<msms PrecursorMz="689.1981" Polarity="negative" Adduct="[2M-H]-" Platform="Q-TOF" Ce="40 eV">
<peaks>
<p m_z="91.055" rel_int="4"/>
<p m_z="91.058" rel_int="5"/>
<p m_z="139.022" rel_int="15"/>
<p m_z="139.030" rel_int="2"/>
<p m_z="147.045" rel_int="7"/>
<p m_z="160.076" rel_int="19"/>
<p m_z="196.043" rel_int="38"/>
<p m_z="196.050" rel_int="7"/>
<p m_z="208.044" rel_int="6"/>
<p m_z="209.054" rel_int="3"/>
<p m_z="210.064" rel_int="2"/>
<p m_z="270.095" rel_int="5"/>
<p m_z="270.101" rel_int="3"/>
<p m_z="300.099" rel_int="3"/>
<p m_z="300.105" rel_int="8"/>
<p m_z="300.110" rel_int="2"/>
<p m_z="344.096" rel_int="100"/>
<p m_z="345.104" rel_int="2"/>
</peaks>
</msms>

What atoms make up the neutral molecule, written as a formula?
C18H19NO4S
Functional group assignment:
carboxylic acid; amide; benzene ring; thiophene
Proposed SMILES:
C(Cc1ccccc1)(C(=O)O)N(C)C(=O)c1cc2c(s1)CCOC2
